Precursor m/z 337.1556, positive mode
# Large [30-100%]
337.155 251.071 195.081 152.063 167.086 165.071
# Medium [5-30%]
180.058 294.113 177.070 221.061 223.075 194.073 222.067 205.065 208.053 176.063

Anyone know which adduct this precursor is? [M+H]+. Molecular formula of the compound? C20H20N2O3. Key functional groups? amide; methoxy; secondary amine; benzene ring; piperazine; furan. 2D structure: COc1ccccc1-c1cccc2cc(C(=O)N3CCNCC3)oc12. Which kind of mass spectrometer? Bruker timsTOF Pro 2. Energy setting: stepped 20/40/60 eV. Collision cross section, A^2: 178.3.
